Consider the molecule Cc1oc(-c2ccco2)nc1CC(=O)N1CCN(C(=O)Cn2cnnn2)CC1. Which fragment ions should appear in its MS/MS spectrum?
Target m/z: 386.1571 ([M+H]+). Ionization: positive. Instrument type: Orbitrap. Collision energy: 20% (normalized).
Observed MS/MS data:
-----
70.065[7] C4H8N+
85.076[3] C4H9N2+
87.092[8] C4H11N2+
126.066[5]
141.114[3]
152.082[11]
162.055[25] C9H8NO2+
169.109[100]
190.050[93] C10H8NO3+
233.092[12] C12H13N2O3+
259.108[2] C14H15N2O3+
274.119[4] C14H16N3O3+
276.135[14] C14H18N3O3+
301.131[2]
358.151[39]
386.157[11] C17H20N7O4+
-----
